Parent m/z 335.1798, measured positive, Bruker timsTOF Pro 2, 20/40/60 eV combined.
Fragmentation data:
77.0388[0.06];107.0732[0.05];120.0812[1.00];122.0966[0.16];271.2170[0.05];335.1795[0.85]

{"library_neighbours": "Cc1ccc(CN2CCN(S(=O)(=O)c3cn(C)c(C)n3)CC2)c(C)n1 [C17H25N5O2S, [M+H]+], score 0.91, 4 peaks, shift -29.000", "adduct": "[M+H]+", "neutral_mass": "334.1715", "candidate_formulas": "C13H21F3N6O (-1.1 ppm), C18H26N2O2S (+3.1 ppm), C11H26F3N4O2P (-6.1 ppm), C15H30N2O2S2 (-7.0 ppm); 38 CHNOPSFCl formulas within 10 ppm", "formula": "C18H26N2O2S", "precursor_ion": "C18H27N2O2S+", "fragments": "122.0966 C8H12N+; 120.0812 C8H10N+; 77.0388 C6H5+", "smiles": "Cc1ccc(CN2C3CC4CCC3(CS2(=O)=O)C4(C)C)c(C)n1"}
